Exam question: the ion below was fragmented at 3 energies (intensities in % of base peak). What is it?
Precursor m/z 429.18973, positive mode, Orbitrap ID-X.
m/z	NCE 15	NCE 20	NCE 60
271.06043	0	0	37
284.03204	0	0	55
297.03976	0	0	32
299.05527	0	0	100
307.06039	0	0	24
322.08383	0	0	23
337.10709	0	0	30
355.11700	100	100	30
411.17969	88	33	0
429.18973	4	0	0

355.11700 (C20H19O6+) dominates at low energy and 299.05527 (C16H11O6+) at high energy.
1. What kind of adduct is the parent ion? [M+H]+
2. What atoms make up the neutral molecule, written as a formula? C24H28O7
3. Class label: Benzopyrans
4. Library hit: Cratoxylone
5. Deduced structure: COc1c(O)cc2oc3cc(O)c(CCC(C)(C)O)c(O)c3c(=O)c2c1CC=C(C)C
